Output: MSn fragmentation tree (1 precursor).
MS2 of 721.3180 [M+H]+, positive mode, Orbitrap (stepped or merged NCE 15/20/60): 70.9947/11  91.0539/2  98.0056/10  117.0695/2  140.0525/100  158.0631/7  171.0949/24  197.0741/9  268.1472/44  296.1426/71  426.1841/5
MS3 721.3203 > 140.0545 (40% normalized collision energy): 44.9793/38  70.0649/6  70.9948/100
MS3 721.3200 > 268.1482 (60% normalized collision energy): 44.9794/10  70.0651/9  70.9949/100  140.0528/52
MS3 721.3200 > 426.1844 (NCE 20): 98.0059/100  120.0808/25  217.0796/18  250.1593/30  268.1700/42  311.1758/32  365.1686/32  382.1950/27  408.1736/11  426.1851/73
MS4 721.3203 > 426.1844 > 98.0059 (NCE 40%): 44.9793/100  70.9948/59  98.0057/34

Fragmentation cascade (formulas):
C37H49N6O5S2+ -(C24H27N3O4S)-> C13H22N3OS+
C37H49N6O5S2+ -(C14H21N3O2S)-> C23H28N3O3S+ -(C19H24N2O3)-> C4H4NS+
Molecular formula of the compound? C37H48N6O5S2. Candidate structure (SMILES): CC(C)c1nc(CN(C)C(=O)NC(C(=O)NC(Cc2ccccc2)CC(O)C(Cc2ccccc2)NC(=O)OCc2cncs2)C(C)C)cs1. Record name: ritonavir.
